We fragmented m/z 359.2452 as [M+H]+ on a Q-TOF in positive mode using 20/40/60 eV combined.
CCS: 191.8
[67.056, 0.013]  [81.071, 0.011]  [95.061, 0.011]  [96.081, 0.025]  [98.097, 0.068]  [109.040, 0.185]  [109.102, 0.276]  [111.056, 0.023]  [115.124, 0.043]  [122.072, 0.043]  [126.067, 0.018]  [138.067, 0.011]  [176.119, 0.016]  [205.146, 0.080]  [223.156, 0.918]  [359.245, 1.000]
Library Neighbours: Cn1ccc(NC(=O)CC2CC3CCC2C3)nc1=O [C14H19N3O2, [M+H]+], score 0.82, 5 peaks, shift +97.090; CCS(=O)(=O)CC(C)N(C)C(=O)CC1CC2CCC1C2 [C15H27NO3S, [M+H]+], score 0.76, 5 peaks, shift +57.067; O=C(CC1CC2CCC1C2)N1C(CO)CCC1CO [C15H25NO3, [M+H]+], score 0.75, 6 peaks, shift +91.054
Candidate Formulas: C15H33F3N4S (+0.3 ppm), C13H30N10S (+1.0 ppm), C10H31FN10OS (-2.2 ppm), C20H30N4O2 (+2.9 ppm), C19H34O6 (+6.7 ppm); 22 CHNOPSFCl formulas within 10 ppm
Formula: C20H30N4O2
Rdbe: 8
Smiles: Cc1c[nH]nc1C(=O)NCC1CN(C(=O)C2CC3CCC2CC3)CC1C
